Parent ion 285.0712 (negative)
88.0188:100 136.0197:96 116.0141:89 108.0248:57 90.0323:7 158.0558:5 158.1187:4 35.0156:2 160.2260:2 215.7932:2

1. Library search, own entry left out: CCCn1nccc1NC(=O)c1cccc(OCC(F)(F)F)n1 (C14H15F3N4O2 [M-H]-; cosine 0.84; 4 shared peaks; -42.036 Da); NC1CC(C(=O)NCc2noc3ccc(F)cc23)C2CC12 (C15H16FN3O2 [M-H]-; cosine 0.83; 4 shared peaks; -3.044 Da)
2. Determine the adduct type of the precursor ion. [M-H]-
3. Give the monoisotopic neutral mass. 286.0787
4. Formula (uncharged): C12H15FN2O3S
5. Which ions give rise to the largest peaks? 116.0141 C7H2NO-; 108.0248 C6H3FN-; 88.0188 C6H2N-
6. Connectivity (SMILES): CN(C)S(=O)(=O)c1cc(NC(=O)C2CC2)ccc1F
7. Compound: N-[3-(dimethylsulfamoyl)-4-fluorophenyl]cyclopropanecarboxamide
8. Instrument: Bruker timsTOF Pro 2
9. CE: 60 eV
